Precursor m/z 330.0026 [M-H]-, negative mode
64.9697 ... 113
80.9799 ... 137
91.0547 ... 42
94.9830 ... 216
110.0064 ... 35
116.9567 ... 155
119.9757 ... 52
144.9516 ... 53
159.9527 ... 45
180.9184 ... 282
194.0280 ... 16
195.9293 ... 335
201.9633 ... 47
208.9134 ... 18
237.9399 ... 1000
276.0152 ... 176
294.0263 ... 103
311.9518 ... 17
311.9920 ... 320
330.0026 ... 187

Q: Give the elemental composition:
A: C13H14ClNO3S2
Q: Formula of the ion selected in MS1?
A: C13H13ClNO3S2-
Q: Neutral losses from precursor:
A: H2O (water) to 311.9920, C7H8 (toluene) to 237.9399
Q: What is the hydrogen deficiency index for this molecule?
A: 7
Q: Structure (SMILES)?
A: O=S(=O)(NCC(O)Cc1ccccc1)c1ccc(Cl)s1
Q: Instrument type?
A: Orbitrap ID-X
Q: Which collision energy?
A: 30% (normalized)
